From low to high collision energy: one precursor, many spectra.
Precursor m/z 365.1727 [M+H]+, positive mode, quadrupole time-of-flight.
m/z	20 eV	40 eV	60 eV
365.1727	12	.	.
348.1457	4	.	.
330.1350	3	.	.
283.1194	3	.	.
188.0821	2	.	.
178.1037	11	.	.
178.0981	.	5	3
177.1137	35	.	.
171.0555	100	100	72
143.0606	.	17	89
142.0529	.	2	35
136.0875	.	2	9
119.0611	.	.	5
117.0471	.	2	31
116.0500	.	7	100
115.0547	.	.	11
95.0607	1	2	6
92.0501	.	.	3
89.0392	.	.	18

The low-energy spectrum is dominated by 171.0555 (C10H7N2O+), the high-energy spectrum by 116.0500 (C8H6N+).
{"fragments": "177.1137 C9H13N4+, 171.0555 C10H7N2O+, 143.0606 C9H7N2+, 142.0529 C9H6N2+, 117.0471 C7H5N2+, 116.0500 C8H6N+, 89.0392 C7H5+", "formula": "C19H20N6O2", "smiles": "Cn1nccc1C1NC(=O)CCC1NC(=O)c1ccc(-n2cccn2)cc1"}
